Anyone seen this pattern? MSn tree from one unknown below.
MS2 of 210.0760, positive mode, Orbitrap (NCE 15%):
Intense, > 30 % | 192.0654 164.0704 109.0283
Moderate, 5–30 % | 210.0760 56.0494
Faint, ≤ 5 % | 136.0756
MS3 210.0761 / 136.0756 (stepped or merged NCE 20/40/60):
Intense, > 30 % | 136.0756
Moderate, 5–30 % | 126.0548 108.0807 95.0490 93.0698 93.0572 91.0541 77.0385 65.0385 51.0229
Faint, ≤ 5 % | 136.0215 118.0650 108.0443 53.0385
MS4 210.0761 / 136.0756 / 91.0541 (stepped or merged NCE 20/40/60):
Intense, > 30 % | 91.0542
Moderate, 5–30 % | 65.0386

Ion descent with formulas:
C10H12NO4+, minus C2H2O3 gives C8H10NO+, minus CH3NO gives C7H7+
- Fragmented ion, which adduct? [M+H]+
- Chemical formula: C10H11NO4
- In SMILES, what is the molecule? Cc1ccoc1C(=O)NC1(C(=O)O)CC1
